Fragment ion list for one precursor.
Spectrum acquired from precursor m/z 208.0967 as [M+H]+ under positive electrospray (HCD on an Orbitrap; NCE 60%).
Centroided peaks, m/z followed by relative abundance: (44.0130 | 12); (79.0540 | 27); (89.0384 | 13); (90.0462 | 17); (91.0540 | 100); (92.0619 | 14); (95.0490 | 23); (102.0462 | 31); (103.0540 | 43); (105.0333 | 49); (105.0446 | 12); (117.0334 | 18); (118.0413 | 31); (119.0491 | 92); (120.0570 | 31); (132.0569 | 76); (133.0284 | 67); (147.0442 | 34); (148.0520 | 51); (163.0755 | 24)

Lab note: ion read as [M+H]+, so M = 208.0967 - 1.0073 = 207.0894 Da.
Even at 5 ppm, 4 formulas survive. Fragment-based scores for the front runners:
C11H13NO3 -0.6 ppm, 98%
C6H14ClN5O +3.6 ppm, 21%
C5H14N5O2P +4.4 ppm, 62%
For C11H13NO3, m/z 163.0755 corresponds to C10H11O2+; C5H14N5O2P offers no such fragment.
Highest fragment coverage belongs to C11H13NO3, which deviates by -0.6 ppm and has RDBE 6.
Observed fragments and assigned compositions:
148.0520 C9H8O2+, loss of C2H6NO
147.0442 C9H7O2+, loss of C2H7NO; coumaroyl acylium
132.0569 C9H8O+, loss of C2H6NO2
119.0491 C8H7O+, loss of C3H7NO2
105.0333 C7H5O+, loss of C4H9NO2
103.0540 C8H7+, loss of C3H7NO3
91.0540 C7H7+, loss of C4H7NO3; benzyl/tropylium
What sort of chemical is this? Cinnamic acid amides
The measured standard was 3,4-Dimethoxycinnamamide (C11H13NO3), SMILES COc1ccc(C=CC(N)=O)cc1OC.
